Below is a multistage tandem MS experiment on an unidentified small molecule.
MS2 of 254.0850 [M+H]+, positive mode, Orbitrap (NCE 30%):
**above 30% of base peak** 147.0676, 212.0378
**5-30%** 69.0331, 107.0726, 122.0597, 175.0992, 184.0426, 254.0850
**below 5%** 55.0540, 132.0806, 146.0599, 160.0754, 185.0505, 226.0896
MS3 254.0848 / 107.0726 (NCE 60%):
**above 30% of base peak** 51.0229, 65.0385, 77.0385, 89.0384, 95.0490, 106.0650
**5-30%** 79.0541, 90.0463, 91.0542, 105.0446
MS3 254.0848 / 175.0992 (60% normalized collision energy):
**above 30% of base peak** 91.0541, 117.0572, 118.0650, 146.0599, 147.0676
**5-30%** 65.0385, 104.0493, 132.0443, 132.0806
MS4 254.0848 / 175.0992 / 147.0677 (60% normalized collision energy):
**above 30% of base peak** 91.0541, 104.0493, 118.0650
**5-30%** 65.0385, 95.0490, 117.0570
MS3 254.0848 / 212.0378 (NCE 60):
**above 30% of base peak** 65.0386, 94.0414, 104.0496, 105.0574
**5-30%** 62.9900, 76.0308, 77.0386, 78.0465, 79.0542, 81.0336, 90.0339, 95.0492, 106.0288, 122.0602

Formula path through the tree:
C12H16NO3S+, minus C5H7O3S gives C7H9N+
C12H16NO3S+, minus CH3O2S gives C11H13NO+, minus C2H4 gives C9H9NO+
C12H16NO3S+, minus C3H6 gives C9H10NO3S+
Question: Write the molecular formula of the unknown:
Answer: C12H15NO3S
Question: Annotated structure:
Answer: CN(C(=O)C1CC1)c1ccc(S(C)(=O)=O)cc1
